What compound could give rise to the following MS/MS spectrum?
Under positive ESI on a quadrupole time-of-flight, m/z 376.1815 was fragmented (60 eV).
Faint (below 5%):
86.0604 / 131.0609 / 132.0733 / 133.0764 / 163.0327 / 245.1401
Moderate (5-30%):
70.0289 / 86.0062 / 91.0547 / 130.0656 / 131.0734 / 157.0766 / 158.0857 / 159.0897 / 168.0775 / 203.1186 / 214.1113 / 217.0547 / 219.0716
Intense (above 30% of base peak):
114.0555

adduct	[M+H]+
formula	C18H25N5O2S
groups	amide, aniline nitrogen, thioether, benzene ring, morpholine
smiles	CCCNC(=O)CSc1nnc(N2CCOCC2)n1-c1ccccc1C
